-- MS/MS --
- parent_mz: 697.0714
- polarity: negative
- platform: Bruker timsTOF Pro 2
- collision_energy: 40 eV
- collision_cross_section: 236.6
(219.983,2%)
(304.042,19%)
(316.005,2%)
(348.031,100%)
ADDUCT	[2M-H]-
FORMULA	C13H16ClNO6S
FRAGMENTS	348.031 C13H15ClNO6S-, 304.042 C12H15ClNO4S-
SMILES	COc1ccc(Cl)cc1S(=O)(=O)N1CCCC(O)(C(=O)O)C1
NAME	1-(5-chloro-2-methoxybenzenesulfonyl)-3-hydroxypiperidine-3-carboxylic acid
